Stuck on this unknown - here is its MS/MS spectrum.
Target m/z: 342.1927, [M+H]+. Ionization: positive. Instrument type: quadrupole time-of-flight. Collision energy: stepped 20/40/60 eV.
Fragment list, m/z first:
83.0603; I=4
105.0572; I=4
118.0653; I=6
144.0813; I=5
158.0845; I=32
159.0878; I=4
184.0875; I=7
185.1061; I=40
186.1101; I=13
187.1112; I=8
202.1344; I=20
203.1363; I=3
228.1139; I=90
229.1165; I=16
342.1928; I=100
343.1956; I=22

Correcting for [M+H]+, the parent compound comes out at 342.1927 - 1.0073 = 341.1854 Da.
Formula: C18H23N5O2, +0.7 ppm, RDBE 10 (one of 32 candidates at 10 ppm).
Working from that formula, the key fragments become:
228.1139 C13H14N3O+, loss of C5H10N2O
202.1344 C12H16N3+, loss of C6H8N2O2
185.1061 C12H13N2+, loss of C6H11N3O2
184.0875 C11H10N3+, loss of C7H14N2O2
158.0845 C10H10N2+, loss of C8H14N3O2
118.0653 C8H8N+, loss of C10H16N4O2
83.0603 C4H7N2+, loss of C14H17N3O2
With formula C18H23N5O2, the structure that explains the spectrum is CN1CCC(NC(=O)NC(C)c2ccc(-n3ccnc3C)cc2)C1=O.
